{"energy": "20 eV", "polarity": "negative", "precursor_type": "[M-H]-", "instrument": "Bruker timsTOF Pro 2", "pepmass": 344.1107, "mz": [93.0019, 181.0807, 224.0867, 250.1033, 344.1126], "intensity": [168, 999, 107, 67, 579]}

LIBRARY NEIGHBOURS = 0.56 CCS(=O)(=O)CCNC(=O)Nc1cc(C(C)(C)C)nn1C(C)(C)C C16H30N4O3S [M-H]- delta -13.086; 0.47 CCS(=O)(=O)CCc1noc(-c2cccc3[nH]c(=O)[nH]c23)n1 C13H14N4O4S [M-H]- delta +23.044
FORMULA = C14H23N3O3S2
FRAGMENTS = 250.1033 C12H16N3OS-; 224.0867 C10H14N3OS-; 181.0807 C9H13N2S-; 93.0019 C2H5O2S-
SMILES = CCS(=O)(=O)CCNC(=O)Nc1ncc(C2CCCCC2)s1
